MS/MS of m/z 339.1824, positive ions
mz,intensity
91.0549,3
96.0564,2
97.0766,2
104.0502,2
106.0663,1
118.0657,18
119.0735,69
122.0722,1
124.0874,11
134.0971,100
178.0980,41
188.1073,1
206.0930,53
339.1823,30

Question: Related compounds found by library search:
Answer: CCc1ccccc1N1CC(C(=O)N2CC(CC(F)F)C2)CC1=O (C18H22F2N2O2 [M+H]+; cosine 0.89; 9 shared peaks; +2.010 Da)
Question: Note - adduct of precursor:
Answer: [M+H]+
Question: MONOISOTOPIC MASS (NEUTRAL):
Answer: 338.1743
Question: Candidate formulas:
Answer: C19H22N4O2 (+2.5 ppm), C9H20F2N10O2 (+3.7 ppm), C14H23ClN8 (+5.0 ppm), C12H19FN10O (+7.1 ppm); 38 CHNOPSFCl formulas within 10 ppm
Question: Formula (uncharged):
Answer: C19H22N4O2
Question: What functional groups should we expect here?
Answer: amide; lactam; benzene ring; pyrazole
Question: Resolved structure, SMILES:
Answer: CCc1ccccc1N1CC(C(=O)N2CCCc3n[nH]cc32)CC1=O
Question: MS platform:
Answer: Bruker timsTOF Pro 2
Question: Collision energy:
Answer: stepped 20/40/60 eV
Question: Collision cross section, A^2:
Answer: 184.2
